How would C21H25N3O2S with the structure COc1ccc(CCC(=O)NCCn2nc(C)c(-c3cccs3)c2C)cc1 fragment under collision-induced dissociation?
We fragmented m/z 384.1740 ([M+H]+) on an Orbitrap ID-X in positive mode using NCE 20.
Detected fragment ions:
121.0648; 8 | 205.0797; 4 | 206.1177; 100 | 222.1065; 6 | 384.1745; 78
